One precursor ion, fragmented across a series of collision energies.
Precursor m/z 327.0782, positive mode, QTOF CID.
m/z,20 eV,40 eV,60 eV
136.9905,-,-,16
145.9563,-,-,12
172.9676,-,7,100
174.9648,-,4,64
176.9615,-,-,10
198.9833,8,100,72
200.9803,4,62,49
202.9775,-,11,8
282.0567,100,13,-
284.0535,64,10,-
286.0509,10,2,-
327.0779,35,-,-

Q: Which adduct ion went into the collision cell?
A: [M+H]+
Q: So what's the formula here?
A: C14H16Cl2N4O
Q: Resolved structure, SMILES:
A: NC(=O)C1CCCCN1Cc1cn2cc(Cl)cc(Cl)c2n1
